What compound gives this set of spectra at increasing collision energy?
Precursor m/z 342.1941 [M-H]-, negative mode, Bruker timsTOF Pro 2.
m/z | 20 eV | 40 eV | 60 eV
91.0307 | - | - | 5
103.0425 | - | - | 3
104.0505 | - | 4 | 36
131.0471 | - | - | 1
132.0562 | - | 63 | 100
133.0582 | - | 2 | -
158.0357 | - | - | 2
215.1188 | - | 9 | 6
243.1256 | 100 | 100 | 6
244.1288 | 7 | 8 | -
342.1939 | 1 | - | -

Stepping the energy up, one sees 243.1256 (C13H15N4O-) lose its lead to 132.0562 (C7H6N3-).
{"fragments": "243.1256 C13H15N4O-, 132.0562 C7H6N3-", "formula": "C18H25N5O2", "smiles": "c1c(NC(=O)C2CCCN(C(=O)NCC(C)C)C2)ccc2c[nH]nc12", "name": "N3-(2H-indazol-6-yl)-N1-(2-methylpropyl)piperidine-1,3-dicarboxamide"}
